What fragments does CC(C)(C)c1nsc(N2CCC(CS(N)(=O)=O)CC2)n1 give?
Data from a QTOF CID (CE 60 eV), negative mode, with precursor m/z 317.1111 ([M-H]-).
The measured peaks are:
High: [78.9741 [HNO2S-], 79.9819 [H2NO2S-]]
Mid: [61.9711 [NOS-], 63.9636 [O2S-]]
CCS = 185.9
